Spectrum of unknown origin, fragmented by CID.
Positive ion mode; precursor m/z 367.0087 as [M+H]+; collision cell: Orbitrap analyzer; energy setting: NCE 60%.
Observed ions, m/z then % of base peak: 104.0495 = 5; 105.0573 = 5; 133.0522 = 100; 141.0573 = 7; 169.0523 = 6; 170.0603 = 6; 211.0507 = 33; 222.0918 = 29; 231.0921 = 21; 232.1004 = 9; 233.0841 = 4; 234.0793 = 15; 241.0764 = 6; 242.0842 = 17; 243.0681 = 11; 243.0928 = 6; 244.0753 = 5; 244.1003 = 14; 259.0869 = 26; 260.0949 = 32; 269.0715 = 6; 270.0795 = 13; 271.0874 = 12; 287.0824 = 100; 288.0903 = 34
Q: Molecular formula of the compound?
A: C18H11BrN2O2
Q: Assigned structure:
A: N#Cc1c(-c2ccccc2)cc(-c2cc(Br)ccc2O)[nH]c1=O
Q: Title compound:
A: TCS PIM-1 1
